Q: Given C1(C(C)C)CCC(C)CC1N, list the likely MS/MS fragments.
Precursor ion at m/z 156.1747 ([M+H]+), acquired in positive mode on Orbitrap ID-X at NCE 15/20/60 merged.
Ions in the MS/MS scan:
[41.0384,12] (C3H5+); [55.0540,67] (C4H7+)
[57.0696,24] (C4H9+); [69.0695,15] (C5H9+)
[83.0852,100] (C6H11+); [97.1009,11] (C7H13+)
[139.1480,11] (C10H19+); [156.1746,22] (C10H22N+)
